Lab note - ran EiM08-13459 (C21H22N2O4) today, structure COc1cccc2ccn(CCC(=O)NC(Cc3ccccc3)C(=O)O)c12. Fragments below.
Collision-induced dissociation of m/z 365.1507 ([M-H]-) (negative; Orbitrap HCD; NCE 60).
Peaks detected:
(70.0291,2) "C3H4NO-"
(72.0083,3) "C2H2NO2-"
(91.0545,5) "C7H7-"
(118.0653,2) "C8H8N-"
(131.0365,100) "C8H5NO-"
(146.0600,28) "C9H8NO-"
(147.0439,8) "C9H7O2-"
(164.0704,3) "C9H10NO2-"
